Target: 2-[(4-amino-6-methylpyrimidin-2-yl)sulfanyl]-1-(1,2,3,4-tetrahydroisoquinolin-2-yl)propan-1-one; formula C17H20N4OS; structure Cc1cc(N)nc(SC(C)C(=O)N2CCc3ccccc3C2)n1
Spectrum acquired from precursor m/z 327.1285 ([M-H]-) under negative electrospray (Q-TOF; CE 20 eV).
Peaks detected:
106.041 158 C5H4N3-
140.029 999 C5H6N3S-
167.053 22
194.036 66
194.038 100 C8H8N3OS-
239.131 173
327.128 301 C17H19N4OS-
